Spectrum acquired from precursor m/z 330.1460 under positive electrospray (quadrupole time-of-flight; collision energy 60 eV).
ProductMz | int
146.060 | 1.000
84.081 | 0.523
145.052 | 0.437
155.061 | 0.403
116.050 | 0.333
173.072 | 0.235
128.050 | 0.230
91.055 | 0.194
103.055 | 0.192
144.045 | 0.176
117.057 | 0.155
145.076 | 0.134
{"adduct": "[M+H]+", "formula": "C17H19N3O4", "smiles": "Cn1nc(CC(=O)N2CCCCC2C(=O)O)c2ccccc2c1=O"}
